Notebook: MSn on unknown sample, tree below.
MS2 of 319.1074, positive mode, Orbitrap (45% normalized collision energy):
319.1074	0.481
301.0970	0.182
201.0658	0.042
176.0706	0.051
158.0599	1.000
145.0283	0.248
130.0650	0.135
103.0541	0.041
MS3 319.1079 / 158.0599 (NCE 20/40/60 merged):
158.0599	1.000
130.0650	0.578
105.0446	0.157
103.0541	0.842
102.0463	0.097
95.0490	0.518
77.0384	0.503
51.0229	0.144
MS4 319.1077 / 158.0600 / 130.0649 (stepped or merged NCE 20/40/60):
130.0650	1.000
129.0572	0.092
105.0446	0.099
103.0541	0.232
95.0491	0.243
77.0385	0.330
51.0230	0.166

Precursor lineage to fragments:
C19H15N2O3+, minus C9H7NO2 gives C10H8NO+, minus CO gives C9H8N+
{"adduct": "[M+H]+", "formula": "C19H14N2O3", "smiles": "c1(C(=O)NCc2cncc(-c3ccoc3)c2)cc2ccccc2o1"}
